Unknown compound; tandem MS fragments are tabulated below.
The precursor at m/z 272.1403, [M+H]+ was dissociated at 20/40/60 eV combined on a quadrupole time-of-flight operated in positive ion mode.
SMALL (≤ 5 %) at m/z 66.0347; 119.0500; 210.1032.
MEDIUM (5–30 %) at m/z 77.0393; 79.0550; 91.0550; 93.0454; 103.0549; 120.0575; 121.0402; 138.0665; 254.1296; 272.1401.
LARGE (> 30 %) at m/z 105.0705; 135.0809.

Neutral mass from [M+H]+: 272.1403 - 1.0073 = 271.1330 Da.
With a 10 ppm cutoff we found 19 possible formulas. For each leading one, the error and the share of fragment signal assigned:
C12H18FN3O3 -0.7 ppm, 100%
C15H17N3O2 +3.5 ppm, 100%
C10H18ClN7 +6.6 ppm, 92%
C12H21N3O2S -8.9 ppm, 92%
C8H14FN9O +9.2 ppm, 100%
Tie-break: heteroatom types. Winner C15H17N3O2 (+3.5 ppm, RDBE 9); runner-up C12H18FN3O3 needs more element kinds.
Candidate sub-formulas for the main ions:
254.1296 C15H16N3O+, loss of water (H2O)
135.0809 C9H11O+, loss of C6H7N3O
105.0705 C8H9+, loss of C7H9N3O2
103.0549 C8H7+, loss of C7H11N3O2
93.0454 C5H5N2+, loss of C10H13NO2
79.0550 C6H7+, loss of C9H11N3O2
77.0393 C6H5+, loss of C9H13N3O2; phenyl
So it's COc1cccc(CCNC(=O)c2cnc(C)cn2)c1, which fits C15H17N3O2.
